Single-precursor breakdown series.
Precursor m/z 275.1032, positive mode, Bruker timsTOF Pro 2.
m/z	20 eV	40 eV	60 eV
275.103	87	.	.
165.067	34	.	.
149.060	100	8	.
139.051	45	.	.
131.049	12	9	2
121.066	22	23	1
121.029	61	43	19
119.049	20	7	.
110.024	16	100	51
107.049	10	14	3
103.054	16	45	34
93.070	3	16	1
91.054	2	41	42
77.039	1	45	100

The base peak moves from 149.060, C9H9O2+, at the lowest energy to 77.039, C6H5+, at the highest.
ADDUCT	[M+H]+
FRAGMENTS	165.067 C8H9N2O2+; 149.060 C9H9O2+; 139.051 C6H7N2O2+; 131.049 C9H7O+; 121.066 C8H9O+; 121.029 C7H5O2+; 119.049 C8H7O+; 110.024 C5H4NO2+
FORMULA	C14H14N2O4
SMILES	O=C(NCC1COc2ccccc2O1)c1cc(C)on1
